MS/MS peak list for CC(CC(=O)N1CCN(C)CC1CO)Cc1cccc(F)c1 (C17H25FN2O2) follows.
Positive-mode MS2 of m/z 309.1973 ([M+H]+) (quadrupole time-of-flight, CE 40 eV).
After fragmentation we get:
mz,intensity,formula
70.065,70,C4H8N+
98.084,71,C5H10N2+
109.045,907,C7H6F+
113.108,151,C6H13N2+
131.119,999,C6H15N2O+
146.053,93,C10H7F+
161.077,228,C11H10F+
179.087,134,C11H12FO+
CCS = 168.8
